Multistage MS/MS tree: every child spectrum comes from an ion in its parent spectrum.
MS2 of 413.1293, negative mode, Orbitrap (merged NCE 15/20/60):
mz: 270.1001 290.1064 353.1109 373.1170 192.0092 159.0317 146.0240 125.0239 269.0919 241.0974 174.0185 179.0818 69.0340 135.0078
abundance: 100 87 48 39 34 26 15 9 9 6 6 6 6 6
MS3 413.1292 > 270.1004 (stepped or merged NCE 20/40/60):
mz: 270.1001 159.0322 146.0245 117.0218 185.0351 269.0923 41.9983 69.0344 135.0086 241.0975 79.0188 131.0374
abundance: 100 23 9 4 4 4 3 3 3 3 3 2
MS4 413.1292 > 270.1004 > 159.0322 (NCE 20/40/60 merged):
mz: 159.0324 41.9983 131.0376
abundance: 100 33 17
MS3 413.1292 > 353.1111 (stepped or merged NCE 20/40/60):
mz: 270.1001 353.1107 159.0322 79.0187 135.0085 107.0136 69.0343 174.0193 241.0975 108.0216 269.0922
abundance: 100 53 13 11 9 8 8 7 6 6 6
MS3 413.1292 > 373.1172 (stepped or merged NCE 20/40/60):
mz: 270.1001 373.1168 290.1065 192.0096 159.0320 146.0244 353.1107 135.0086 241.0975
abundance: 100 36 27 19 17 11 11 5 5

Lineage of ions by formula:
C17H19F6N2O3- -(F3H3)-> C17H16F3N2O3-
C17H19F6N2O3- -(F2H2)-> C17H17F4N2O3-
Note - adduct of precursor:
[M-H]-
What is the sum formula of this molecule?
C17H20F6N2O3
Compound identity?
flecainide
Proposed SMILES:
O=C(NCC1CCCCN1)c1cc(OCC(F)(F)F)ccc1OCC(F)(F)F
